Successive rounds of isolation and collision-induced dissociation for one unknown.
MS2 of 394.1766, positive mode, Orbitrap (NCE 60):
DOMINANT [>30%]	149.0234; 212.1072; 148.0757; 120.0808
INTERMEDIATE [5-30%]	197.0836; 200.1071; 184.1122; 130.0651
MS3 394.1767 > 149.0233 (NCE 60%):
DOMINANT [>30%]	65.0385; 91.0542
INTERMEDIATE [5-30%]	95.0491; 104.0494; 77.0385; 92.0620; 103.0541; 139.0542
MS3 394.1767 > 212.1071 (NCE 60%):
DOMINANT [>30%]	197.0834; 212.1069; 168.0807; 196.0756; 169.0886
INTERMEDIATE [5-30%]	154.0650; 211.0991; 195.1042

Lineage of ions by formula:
C22H24N3O4+ -(C14H19N3O)-> C8H5O3+
C22H24N3O4+ -(C8H10N2O3)-> C14H14NO+
adduct	[M+H]+
formula	C22H23N3O4
class	Organoheterocyclic compounds > Piperidines > N-acylpiperidines
smiles	Cc1ccc2c(c1)C(=O)NC1(CCN(C(=O)c3ccc4c(c3)OCO4)CC1)N2C
